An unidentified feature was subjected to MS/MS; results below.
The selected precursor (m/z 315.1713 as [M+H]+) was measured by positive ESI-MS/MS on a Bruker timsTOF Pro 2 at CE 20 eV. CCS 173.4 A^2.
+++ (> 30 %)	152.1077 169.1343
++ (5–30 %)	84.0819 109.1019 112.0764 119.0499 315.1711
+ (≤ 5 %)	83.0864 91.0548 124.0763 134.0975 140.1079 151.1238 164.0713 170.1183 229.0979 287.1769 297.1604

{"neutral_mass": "314.1630", "precursor_ion": "C18H23N2O3+", "fragments": "169.1343 C9H17N2O+, 151.1238 C9H15N2+, 119.0499 C8H7O+, 109.1019 C8H13+, 91.0548 C7H7+", "diagnostic_ions": "91.0548 = benzyl/tropylium", "formula": "C18H22N2O3", "rdbe": "9", "groups": "benzene ring", "smiles": "CC(C)(C)C1OCCC1c1noc(C2Cc3ccccc3O2)n1"}
